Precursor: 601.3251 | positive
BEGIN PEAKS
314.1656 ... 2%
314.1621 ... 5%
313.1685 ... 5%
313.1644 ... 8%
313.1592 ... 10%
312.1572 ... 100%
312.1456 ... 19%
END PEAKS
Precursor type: [2M+Na]+. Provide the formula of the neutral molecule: C17H23NO3. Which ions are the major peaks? 312.1572 C17H23NNaO3+. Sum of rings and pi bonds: 7. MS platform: Bruker timsTOF Pro 2. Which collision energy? 60 eV. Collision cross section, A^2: 253.1.
